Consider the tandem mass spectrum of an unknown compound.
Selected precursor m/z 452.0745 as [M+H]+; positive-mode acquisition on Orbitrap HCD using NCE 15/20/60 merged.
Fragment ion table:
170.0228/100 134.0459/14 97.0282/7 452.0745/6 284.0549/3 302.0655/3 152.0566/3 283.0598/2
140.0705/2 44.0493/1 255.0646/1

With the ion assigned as [M+H]+, the free molecule has mass 452.0745 - 1.0073 = 451.0672.
169 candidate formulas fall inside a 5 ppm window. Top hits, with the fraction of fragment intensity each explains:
C15H15ClN9O4P -0.2 ppm, 100%
C16H15Cl2N9O3 -0.6 ppm, 100%
C11H11F6N7O6 -0.6 ppm, 100%
C19H10FN7O6 -1.0 ppm, 100%
C13H18ClN7O7S -1.0 ppm, 100%
Candidates C13H18ClN7O7S and C16H15Cl2N9O3 explain the spectrum equally; C13H18ClN7O7S is correct (-1.0 ppm, RDBE 8).
Which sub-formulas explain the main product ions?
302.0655 C10H13ClN5O4+, loss of C3H6N2O3S
170.0228 C5H5ClN5+, loss of C8H14N2O7S
134.0459 C5H4N5+, loss of C8H15ClN2O7S
97.0282 C5H5O2+, loss of C8H14ClN7O5S
Compound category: Purine nucleosides
Typical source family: Streptomycetaceae
Here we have Ascamycin, C13H18ClN7O7S, whose SMILES is CC(N)C(=O)NS(=O)(=O)OCC1OC(n2cnc3c(N)nc(Cl)nc32)C(O)C1O.
